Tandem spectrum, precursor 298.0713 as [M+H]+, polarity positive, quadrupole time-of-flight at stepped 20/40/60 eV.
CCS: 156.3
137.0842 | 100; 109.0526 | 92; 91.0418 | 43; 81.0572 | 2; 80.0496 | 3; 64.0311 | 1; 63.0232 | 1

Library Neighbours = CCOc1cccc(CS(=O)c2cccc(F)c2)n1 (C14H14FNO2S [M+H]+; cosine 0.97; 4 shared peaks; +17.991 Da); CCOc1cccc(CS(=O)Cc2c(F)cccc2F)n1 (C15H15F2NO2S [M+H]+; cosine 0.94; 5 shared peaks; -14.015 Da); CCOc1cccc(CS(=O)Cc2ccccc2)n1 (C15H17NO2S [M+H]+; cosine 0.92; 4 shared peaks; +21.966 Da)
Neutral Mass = 297.0635
Candidate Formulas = C12H7F4N5 (+0.9 ppm), C14H13F2NO2S (+1.7 ppm), C9H16FN3O3S2 (+7.8 ppm); 47 CHNOPSFCl formulas within 10 ppm
Formula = C14H13F2NO2S
Fragments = 109.0526 C6H7NO+; 91.0418 C6H5N+; 80.0496 C5H6N+
Smiles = CCOc1cccc(CS(=O)c2cc(F)ccc2F)n1
Name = 2-[(2,5-difluorobenzenesulfinyl)methyl]-6-ethoxypyridine
